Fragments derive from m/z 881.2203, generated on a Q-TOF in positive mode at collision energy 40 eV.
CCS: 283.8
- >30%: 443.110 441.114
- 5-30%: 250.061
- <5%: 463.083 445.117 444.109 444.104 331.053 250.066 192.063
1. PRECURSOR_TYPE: [2M+H]+
2. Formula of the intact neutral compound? C22H21ClN4O2S
3. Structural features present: amide, benzene ring, piperidine, aryl chloride
4. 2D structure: O=C(Nc1nnc(Cc2ccccc2)s1)C1CCCN(C(=O)c2ccc(Cl)cc2)C1
